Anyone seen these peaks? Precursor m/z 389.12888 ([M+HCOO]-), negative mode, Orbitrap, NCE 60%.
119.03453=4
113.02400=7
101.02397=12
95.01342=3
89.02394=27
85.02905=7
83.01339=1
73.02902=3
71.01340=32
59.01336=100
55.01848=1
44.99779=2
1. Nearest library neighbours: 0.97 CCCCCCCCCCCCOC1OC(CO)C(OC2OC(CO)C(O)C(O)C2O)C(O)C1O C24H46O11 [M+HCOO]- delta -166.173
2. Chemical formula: C12H24O11
3. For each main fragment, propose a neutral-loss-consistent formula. 89.02394 C3H5O3-, 71.01340 C3H3O2-, 59.01336 C2H3O2-
4. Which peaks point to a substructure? 113.02400 = hexuronic-acid or hexose ring fragment; 59.01336 = acetate or sugar cross-ring ion
5. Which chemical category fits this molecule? Fatty acyl glycosides
6. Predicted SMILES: OCC(O)C(O)C(OC1OC(CO)C(O)C(O)C1O)C(O)CO
7. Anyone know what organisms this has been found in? Helianthus annuus
